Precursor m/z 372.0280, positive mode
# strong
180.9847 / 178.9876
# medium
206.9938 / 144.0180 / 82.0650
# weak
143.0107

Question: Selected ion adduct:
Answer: [M+H]+
Question: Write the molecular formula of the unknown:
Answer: C13H13ClF3NO4S
Question: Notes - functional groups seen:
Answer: carboxylic acid, sulfonamide, benzene ring, piperidine, trifluoromethyl, aryl chloride
Question: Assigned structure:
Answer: O=C(O)C1CCN(S(=O)(=O)c2ccc(Cl)c(C(F)(F)F)c2)CC1
Question: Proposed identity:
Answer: 1-[4-chloro-3-(trifluoromethyl)benzenesulfonyl]piperidine-4-carboxylic acid
Question: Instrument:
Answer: Bruker timsTOF Pro 2
Question: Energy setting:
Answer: 60 eV
Question: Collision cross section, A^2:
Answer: 172.1
